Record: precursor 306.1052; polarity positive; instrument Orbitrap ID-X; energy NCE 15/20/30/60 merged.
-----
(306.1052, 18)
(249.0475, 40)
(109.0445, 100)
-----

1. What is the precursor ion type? [M+H]+
2. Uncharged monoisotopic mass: 305.0983
3. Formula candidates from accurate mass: C7H15ClF3N7O (+0.2 ppm), C8H13F2N9S (-1.1 ppm), C17H17ClFNO (-1.1 ppm), C12H17ClF5N (+3.1 ppm); 24 CHNOPSFCl formulas within 5 ppm
4. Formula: C17H17ClFNO
5. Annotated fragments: 249.0475 C14H11ClFO+, 109.0445 C7H6F+
6. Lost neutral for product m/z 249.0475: C3H7N
7. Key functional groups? secondary amine, benzene ring, aryl fluoride, aryl chloride
8. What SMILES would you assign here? Fc1ccccc1COc1ccc(Cl)cc1CNC1CC1
